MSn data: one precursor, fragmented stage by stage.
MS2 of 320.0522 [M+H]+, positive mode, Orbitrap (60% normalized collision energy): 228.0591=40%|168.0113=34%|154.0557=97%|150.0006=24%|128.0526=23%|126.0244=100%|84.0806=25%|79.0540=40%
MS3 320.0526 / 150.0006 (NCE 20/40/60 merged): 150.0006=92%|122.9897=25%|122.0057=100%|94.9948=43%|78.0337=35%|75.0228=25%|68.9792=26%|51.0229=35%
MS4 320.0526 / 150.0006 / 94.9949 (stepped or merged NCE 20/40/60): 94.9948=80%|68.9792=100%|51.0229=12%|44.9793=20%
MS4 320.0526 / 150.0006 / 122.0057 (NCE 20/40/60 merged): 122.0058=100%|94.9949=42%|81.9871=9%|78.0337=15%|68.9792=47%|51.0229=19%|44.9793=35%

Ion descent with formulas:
C14H14N3O2S2+, minus C7H10N2OS gives C7H4NOS+, minus C2HNO gives C5H3S+
C14H14N3O2S2+, minus C7H10N2OS gives C7H4NOS+, minus CO gives C6H4NS+
Which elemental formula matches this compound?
C14H13N3O2S2
Any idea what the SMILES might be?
O=S1(=O)N=C(Nc2nc3c(s2)CCCC3)c2ccccc21
